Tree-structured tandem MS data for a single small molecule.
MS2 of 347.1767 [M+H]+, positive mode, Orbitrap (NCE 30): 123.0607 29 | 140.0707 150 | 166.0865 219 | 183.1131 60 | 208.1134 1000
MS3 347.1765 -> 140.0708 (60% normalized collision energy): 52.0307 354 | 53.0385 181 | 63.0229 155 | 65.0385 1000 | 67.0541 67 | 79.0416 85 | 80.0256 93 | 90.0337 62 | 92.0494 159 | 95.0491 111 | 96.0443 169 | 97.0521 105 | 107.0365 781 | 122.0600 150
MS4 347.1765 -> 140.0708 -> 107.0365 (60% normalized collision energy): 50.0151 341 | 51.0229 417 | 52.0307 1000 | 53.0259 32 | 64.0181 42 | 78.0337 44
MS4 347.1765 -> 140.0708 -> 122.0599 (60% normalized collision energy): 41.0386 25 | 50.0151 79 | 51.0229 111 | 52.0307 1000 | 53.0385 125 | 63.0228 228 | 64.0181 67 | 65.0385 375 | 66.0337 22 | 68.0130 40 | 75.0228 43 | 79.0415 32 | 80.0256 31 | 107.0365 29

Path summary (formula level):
C19H24FN2O3+ -(C12H14FNO)-> C7H10NO2+ -(CH5O)-> C6H5NO+
C19H24FN2O3+ -(C12H14FNO)-> C7H10NO2+ -(H2O)-> C7H8NO+
Q: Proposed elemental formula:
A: C19H23FN2O3
Q: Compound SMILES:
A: COc1cc(C)n(CCNC(=O)CCc2ccc(F)c(C)c2)c(=O)c1
